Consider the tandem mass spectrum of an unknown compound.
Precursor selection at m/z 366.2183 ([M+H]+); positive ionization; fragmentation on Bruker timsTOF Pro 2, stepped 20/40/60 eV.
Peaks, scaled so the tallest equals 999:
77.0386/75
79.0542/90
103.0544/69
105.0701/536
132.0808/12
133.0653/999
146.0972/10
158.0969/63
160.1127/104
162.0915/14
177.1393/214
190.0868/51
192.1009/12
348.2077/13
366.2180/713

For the [M+H]+ case the neutral comes to 366.2183 - 1.0073 = 365.2110 Da.
There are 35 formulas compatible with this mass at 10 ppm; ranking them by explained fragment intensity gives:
C19H28FN3O3 -1.2 ppm, 99%
C22H27N3O2 +1.9 ppm, 99%
C19H31N3O2S -7.3 ppm, 99%
C15H24FN9O +6.1 ppm, 97%
Candidate C22H27N3O2 preferred (+1.9 ppm, RDBE 11); candidates such as C19H28FN3O3 achieve the same coverage only with more heteroatom kinds.
Which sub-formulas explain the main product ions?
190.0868 C11H12NO2+, loss of C11H16N2
177.1393 C11H17N2+, loss of C11H11NO2
160.1127 C11H14N+, loss of C11H14N2O2
158.0969 C11H12N+, loss of C11H16N2O2
133.0653 C9H9O+, loss of C13H19N3O
105.0701 C8H9+, loss of C14H19N3O2
103.0544 C8H7+, loss of C14H21N3O2
79.0542 C6H7+, loss of C16H21N3O2
77.0386 C6H5+, loss of C16H23N3O2; phenyl
Observed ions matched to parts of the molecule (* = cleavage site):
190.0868 *C(=O)CNC(=O)c1cc(C)cc(C)c1
177.1393 *NCC1CCN(c2ccccc2)C1
160.1127 *CC1CCN(c2ccccc2)C1
158.0969 *CC1CCN(c2ccccc2)C1
Hence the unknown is Cc1cc(C)cc(C(=O)NCC(=O)NCC2CCN(c3ccccc3)C2)c1, corresponding to C22H27N3O2.
